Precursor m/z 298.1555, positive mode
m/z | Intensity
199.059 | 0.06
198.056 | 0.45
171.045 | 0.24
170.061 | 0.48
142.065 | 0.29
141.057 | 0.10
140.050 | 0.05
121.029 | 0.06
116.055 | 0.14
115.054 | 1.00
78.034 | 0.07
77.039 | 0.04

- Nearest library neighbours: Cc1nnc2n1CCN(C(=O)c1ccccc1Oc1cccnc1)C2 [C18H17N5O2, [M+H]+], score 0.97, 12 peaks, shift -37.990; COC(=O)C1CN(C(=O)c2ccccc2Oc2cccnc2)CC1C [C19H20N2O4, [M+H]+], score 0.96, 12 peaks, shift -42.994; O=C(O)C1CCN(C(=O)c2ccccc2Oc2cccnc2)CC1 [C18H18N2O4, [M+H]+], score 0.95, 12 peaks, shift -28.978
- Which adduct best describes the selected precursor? [M+H]+
- Neutral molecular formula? C17H19N3O2
- Assign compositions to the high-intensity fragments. 198.056 C12H8NO2+, 171.045 C11H7O2+, 170.061 C11H8NO+, 142.065 C10H8N+, 141.057 C10H7N+, 140.050 C10H6N+, 121.029 C7H5O2+, 78.034 C5H4N+
- Diagnostic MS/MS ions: 77.039 = phenyl
- Write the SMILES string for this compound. NC1CCN(C(=O)c2ccccc2Oc2cccnc2)CC1
- Which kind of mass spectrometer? Bruker timsTOF Pro 2
- CE: 60 eV
- CCS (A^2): 171.1
